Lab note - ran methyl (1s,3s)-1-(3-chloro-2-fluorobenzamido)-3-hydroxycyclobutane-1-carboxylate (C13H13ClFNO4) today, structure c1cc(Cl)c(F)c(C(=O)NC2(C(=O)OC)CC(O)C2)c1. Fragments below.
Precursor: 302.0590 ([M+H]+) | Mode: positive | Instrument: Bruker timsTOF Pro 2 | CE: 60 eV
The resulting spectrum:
>30%	128.990,156.990
5-30%	108.984,74.016
<5%	93.014,158.000,94.021
